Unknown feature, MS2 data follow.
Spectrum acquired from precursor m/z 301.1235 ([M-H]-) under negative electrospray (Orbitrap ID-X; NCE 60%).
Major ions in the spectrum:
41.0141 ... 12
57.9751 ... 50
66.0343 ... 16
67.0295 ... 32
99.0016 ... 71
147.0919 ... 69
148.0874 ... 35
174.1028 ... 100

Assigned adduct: [M-H]-. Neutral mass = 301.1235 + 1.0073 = 302.1308 Da.
Searched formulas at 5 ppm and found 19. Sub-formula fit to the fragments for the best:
C12H20FN4O2P 0.0 ppm, 87%
C13H20ClFN4O -0.6 ppm, 87%
C11H16F2N6O2 +1.6 ppm, 68%
C14H18N6S -1.9 ppm, 100%
C16H19ClN4 +3.2 ppm, 68%
Note: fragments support C14H18N6S best. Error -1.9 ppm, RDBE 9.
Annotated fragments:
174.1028 C10H12N3-, loss of C4H5N3S
148.0874 C8H10N3-, loss of C6H7N3S
147.0919 C9H11N2-, loss of C5H6N4S
99.0016 C3H3N2S-, loss of C11H14N4
67.0295 C3H3N2-, loss of C11H14N4S
Fragment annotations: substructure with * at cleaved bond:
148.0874 *Nc1cc(C)nc(C2CC2)n1
99.0016 *c1nnc(C)s1
67.0295 *NC1CN(*)C1
The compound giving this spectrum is 2-Cyclopropyl-6-methyl-N-[1-(5-methyl-1,3,4-thiadiazol-2-yl)azetidin-3-yl]pyrimidin-4-amine, C14H18N6S, SMILES Cc1cc(NC2CN(c3nnc(C)s3)C2)nc(C2CC2)n1.
